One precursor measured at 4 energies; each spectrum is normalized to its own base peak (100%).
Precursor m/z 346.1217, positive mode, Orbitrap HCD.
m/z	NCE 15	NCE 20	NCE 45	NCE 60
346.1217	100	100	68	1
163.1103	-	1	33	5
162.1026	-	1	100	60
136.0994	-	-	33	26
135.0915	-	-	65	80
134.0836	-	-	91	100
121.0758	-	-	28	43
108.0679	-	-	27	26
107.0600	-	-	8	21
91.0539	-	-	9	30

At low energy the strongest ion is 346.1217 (C17H20N3O3S+), but at high energy 134.0836 (C8H10N2+) outgrows it.
Adduct: [M+H]+
Fragments: 163.1103 C9H13N3+, 162.1026 C9H12N3+, 136.0994 C8H12N2+, 135.0915 C8H11N2+, 134.0836 C8H10N2+, 121.0758 C7H9N2+, 108.0679 C6H8N2+, 107.0600 C6H7N2+
Formula: C17H19N3O3S
Smiles: C1CC1c1cc2n(n1)CCN(S(=O)(=O)c1ccc(C(C)=O)cc1)C2
